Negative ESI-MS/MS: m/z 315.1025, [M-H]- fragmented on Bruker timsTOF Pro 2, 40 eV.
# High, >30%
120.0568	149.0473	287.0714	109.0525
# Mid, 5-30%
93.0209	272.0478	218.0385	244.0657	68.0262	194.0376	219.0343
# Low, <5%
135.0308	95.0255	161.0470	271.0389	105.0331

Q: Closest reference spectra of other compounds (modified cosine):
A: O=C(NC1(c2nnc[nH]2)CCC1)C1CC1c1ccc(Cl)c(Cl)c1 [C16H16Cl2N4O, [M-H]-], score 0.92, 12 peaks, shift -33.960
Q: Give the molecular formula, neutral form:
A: C16H17ClN4O
Q: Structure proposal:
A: O=C(NC1(c2nnc[nH]2)CCC1)C1CC1c1cccc(Cl)c1
Q: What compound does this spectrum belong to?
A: 2-(3-chlorophenyl)-N-[1-(4H-1,2,4-triazol-3-yl)cyclobutyl]cyclopropane-1-carboxamide
